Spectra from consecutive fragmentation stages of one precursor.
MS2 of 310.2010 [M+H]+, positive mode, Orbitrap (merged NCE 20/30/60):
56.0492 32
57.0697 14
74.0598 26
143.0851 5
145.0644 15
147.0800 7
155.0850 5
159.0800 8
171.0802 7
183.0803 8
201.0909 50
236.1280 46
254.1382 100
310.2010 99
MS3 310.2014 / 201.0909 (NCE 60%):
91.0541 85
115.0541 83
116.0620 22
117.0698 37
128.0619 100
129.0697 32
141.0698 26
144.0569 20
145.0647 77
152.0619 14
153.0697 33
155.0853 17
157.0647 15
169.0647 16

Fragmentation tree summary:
C17H28NO4+, minus C4H15NO2 gives C13H13O2+
{"formula": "C17H27NO4", "smiles": "CC(C)(C)NCC(O)COc1cccc2c1CC(O)C(O)C2", "name": "nadolol"}
